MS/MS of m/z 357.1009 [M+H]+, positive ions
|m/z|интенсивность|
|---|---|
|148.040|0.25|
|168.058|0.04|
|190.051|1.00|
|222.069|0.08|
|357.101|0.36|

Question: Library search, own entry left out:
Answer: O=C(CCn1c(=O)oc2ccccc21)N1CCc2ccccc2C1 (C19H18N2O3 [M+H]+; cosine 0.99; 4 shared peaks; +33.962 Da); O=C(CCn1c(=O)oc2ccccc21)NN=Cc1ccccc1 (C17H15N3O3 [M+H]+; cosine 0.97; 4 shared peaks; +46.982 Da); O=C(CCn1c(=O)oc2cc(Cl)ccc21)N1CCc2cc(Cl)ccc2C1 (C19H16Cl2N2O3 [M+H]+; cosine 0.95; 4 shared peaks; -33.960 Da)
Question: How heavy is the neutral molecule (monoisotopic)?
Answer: 356.0928
Question: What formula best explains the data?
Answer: C19H17ClN2O3
Question: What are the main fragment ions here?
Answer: 222.069 C12H13ClNO+; 190.051 C10H8NO3+; 168.058 C9H11ClN+; 148.040 C8H6NO2+
Question: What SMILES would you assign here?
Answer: O=C(CCn1c(=O)oc2ccccc21)N1CCc2ccc(Cl)cc2C1
Question: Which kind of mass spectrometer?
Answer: Bruker timsTOF Pro 2
Question: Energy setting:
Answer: 20 eV
Question: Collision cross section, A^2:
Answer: 186.4
